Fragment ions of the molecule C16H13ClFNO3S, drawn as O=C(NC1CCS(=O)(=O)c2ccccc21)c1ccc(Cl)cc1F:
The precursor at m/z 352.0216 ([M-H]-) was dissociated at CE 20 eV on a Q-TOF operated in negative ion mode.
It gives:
(128.9919;11.9) | (141.0019;50.1) | (158.0622;7.1) | (222.0231;100.0)
(352.0224;85.7)
Collision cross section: 178.0
